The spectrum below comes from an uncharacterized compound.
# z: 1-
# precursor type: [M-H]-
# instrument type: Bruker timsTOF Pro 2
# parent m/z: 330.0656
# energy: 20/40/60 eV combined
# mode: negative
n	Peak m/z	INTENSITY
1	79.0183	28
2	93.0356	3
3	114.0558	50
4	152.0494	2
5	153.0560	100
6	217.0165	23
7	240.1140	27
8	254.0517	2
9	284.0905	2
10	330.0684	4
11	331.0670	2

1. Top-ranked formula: C13H17NO7S
2. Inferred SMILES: OC(=O)C1CCCN1S(=O)(=O)c1c(C)oc(C)c1C(=O)OC
3. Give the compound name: 1-{[4-(methoxycarbonyl)-2,5-dimethylfuran-3-yl]sulfonyl}pyrrolidine-2-carboxylic acid
